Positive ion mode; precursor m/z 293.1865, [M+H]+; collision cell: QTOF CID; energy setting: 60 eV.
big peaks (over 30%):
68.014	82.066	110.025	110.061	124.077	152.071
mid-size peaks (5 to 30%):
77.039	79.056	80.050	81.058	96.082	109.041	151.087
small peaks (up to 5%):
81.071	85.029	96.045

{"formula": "C16H24N2O3", "groups": "amide, morpholine", "smiles": "Cc1oc(C(C)C)nc1C(=O)N1CCOC(C2CCC2)C1"}
